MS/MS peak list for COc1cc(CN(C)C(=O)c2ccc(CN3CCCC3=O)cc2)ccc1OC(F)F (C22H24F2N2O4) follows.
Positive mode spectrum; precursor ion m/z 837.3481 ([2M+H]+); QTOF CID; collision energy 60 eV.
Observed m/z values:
SMALL: 153.0346, 91.0543 | MEDIUM: 300.1032, 137.0597, 202.0868, 379.1655 | LARGE: 187.0571
Ion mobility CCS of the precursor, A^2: 279.0
